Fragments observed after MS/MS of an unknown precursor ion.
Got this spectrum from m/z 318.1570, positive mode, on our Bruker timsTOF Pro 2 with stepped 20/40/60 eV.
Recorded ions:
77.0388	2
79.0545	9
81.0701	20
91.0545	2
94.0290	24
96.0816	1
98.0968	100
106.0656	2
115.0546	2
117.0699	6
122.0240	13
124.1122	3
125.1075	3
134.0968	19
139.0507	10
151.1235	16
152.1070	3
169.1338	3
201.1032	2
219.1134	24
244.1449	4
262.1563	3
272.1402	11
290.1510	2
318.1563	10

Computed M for [M+H]+: 318.1570 - 1.0073 = 317.1497
Neutral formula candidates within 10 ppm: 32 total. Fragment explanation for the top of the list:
C12H20FN5O4 -0.7 ppm, 89%
C15H19N5O3 +2.9 ppm, 100%
C10H20ClN9O +5.6 ppm, 97%
C9H20N9O2P +6.2 ppm, 99%
The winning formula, C15H19N5O3, shows a +2.9 ppm deviation and RDBE 9.
Assign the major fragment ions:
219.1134 C12H15N2O2+, loss of C3H5N3O
151.1235 C9H15N2+, loss of C6H5N3O3
98.0968 C6H12N+, loss of C9H8N4O3
94.0290 C5H4NO+, loss of C10H16N4O2
81.0701 C6H9+, loss of C9H11N5O3
Portions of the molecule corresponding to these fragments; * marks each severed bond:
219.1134 *C1CCCCC1NC(=O)c1ncccc1O
98.0968 *NC1CCCCC1*
94.0290 *c1ncccc1O
81.0701 *C1CCCCC1*
Annotation: O=C(NC1CCCCC1n1cc(CO)nn1)c1ncccc1O, C15H19N5O3
